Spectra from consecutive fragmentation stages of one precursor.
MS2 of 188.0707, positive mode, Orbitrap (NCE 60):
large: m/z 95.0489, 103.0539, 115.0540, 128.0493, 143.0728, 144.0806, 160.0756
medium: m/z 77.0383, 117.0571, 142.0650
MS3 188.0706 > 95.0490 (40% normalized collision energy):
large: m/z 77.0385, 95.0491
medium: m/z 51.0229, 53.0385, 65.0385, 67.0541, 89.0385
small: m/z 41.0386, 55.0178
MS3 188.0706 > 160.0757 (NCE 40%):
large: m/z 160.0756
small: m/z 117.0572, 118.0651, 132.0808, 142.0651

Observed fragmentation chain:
C11H10NO2+ -(CO)-> C10H10NO+
Adduct	[M+H]+
Formula	C11H9NO2
Class	Organoheterocyclic compounds > Quinolines and derivatives
Smiles	Cc1cc(C(=O)O)c2ccccc2n1
Name	2-methylquinoline-4-carboxylic acid
